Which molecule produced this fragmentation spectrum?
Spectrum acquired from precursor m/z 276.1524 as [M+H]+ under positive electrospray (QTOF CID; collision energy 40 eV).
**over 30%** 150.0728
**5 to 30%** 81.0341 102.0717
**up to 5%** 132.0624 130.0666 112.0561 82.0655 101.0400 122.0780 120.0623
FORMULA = C12H19F2N3O2
SMILES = CCN(CCC#N)C(=O)CN1CC(F)(F)CC1CO
